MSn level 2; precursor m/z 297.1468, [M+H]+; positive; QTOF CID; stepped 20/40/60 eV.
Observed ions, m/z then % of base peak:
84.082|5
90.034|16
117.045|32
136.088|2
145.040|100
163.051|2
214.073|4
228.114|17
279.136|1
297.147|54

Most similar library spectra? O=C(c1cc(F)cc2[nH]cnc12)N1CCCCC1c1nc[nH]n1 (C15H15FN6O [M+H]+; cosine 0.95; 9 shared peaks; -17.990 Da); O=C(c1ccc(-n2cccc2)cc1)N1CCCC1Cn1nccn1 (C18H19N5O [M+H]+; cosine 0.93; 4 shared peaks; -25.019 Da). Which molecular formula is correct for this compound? C15H16N6O. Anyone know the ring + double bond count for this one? 11. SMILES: O=C(c1cn2ccccc2n1)N1CCCCC1c1nc[nH]n1.
